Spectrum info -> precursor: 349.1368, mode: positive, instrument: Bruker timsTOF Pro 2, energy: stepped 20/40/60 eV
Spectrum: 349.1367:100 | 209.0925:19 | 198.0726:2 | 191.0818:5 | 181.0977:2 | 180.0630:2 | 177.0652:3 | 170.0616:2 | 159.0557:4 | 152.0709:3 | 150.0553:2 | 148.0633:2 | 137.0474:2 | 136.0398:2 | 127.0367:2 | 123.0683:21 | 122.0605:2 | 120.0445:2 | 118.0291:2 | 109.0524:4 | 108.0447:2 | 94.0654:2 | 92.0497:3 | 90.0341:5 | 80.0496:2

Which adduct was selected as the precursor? [M+H]+. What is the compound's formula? C18H18F2N2O3. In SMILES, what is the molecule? COc1cc(C(=O)N2CC(O)CC2c2cc(F)ccc2F)cc(C)n1.
